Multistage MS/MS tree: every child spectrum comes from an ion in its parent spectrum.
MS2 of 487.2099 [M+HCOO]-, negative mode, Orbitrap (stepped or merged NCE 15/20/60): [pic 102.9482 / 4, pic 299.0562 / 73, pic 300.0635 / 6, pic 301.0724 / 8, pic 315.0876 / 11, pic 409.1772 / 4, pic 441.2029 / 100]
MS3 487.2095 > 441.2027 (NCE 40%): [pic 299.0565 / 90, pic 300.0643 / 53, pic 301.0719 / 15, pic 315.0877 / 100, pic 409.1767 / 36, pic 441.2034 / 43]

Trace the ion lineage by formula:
C26H27N6O4- -(CH2O2)-> C25H25N6O2-
So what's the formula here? C25H26N6O2
Give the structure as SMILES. C#Cc1cccc(Nc2ncnc3cc(OC)c(NC(=O)N4CC5CCN(C)C5C4)cc23)c1
Substance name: Theliatinib
